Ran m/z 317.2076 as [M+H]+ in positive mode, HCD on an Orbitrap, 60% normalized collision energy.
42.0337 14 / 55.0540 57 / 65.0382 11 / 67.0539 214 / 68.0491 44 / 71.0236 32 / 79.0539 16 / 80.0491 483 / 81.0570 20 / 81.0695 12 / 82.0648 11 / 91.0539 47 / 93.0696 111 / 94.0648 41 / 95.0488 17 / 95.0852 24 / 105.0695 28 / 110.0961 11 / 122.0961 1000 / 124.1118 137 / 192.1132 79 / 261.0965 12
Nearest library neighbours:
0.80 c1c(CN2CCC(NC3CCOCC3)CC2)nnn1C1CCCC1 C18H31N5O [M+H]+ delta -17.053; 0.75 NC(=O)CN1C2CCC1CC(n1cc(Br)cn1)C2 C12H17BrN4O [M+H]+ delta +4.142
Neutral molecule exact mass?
316.2012
What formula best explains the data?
C16H24N6O
Best-matching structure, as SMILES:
CC(C)(C)c1cn(C2CC3CCC(C2)N3Cc2nnco2)nn1
